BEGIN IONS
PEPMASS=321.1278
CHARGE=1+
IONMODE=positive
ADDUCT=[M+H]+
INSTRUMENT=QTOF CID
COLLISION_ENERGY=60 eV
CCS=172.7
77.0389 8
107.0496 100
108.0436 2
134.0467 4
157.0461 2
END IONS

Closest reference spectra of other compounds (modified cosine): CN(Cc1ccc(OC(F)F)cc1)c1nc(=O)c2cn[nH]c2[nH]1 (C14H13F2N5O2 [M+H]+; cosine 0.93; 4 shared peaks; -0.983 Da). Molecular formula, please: C14H14F2N6O. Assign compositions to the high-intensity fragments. 107.0496 C7H7O+, 77.0389 C6H5+. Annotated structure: CN(Cc1ccc(OC(F)F)cc1)c1nc(N)nc2nc[nH]c12.
